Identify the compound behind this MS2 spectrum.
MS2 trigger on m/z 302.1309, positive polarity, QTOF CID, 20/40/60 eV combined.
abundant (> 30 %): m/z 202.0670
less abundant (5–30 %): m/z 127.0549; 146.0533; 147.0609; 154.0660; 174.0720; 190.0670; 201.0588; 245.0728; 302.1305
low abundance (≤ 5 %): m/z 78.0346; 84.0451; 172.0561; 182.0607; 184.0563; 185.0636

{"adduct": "[M+H]+", "neutral_mass": "301.1227", "fragments": "245.0728 C13H10FN2O2+, 202.0670 C12H9FNO+, 174.0720 C11H9FN+", "formula": "C16H16FN3O2", "rdbe": "10", "smiles": "O=C(NCc1cccnc1Oc1cccc(F)c1)N1CCC1", "name": "N-{[2-(3-fluorophenoxy)pyridin-3-yl]methyl}azetidine-1-carboxamide"}
